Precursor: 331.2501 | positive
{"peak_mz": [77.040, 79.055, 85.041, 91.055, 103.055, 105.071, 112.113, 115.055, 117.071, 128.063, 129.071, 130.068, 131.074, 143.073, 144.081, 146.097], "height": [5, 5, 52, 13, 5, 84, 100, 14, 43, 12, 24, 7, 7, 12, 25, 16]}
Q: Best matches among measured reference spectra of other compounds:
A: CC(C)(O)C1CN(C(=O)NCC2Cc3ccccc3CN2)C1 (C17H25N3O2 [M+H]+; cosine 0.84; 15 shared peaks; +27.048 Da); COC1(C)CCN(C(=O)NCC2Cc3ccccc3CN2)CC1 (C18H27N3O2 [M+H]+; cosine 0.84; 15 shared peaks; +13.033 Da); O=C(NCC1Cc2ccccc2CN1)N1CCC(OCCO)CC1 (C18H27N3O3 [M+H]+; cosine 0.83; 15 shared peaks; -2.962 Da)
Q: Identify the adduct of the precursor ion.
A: [M+H]+
Q: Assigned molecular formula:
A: C19H30N4O
Q: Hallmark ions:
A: 91.055 = benzyl/tropylium
Q: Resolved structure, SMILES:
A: CNCCC1CCN(C(=O)NCC2Cc3ccccc3CN2)CC1
Q: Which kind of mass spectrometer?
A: Bruker timsTOF Pro 2
Q: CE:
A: 60 eV
